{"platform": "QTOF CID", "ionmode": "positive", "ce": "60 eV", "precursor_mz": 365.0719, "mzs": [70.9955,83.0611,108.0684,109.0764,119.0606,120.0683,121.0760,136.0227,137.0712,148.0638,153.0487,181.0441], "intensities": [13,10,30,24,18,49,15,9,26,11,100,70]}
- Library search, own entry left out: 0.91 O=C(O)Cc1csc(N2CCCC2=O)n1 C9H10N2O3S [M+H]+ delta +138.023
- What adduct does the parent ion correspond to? [M+H]+
- Formulas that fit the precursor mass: C14H21Cl2F3OS (+1.1 ppm), C15H13FN4O4S (+1.3 ppm), C14H24Cl2F2S2 (-5.0 ppm); 149 CHNOPSFCl formulas within 10 ppm
- MolecularFormula: C15H13FN4O4S
- Report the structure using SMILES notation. O=C(Cc1csc(N2CCCC2=O)n1)Nc1ccc(F)c([N+](=O)[O-])c1
